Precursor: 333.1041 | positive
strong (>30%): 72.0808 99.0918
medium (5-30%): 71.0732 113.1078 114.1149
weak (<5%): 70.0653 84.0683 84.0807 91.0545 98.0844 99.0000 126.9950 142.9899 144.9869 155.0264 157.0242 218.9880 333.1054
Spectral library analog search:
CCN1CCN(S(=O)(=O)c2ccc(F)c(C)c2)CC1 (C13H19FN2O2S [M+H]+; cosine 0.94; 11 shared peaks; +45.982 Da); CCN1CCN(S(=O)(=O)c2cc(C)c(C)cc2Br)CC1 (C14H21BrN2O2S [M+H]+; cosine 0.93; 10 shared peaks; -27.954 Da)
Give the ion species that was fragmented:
[M+H]+
Computed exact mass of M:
332.0961
Deduce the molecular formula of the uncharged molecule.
C14H21ClN2O3S
Write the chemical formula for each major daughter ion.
113.1078 C6H13N2+; 99.0918 C5H11N2+; 72.0808 C4H10N+
Identify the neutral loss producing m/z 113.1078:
C8H9ClO3S
Equivalents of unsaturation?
5
Proposed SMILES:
CCOc1cc(S(=O)(=O)N2CCN(CC)CC2)ccc1Cl
Instrument:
Bruker timsTOF Pro 2
Which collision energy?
40 eV
CCS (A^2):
177.9
